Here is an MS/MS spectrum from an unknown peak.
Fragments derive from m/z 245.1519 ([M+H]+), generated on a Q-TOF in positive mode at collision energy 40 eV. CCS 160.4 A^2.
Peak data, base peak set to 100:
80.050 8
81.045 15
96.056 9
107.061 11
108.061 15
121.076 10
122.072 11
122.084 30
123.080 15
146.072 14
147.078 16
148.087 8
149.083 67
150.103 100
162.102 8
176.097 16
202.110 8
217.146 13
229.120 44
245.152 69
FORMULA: C12H16N6
GROUPS: aniline nitrogen, pyrimidine
SMILES: CC(C)c1nccc(N2CCn3ncnc3C2)n1
